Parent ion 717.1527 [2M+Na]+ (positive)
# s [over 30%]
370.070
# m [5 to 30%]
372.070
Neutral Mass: 347.0803
Formula: C15H16F3NO3S
Instrument: Bruker timsTOF Pro 2
Collision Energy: 20 eV
Ccs: 252.0
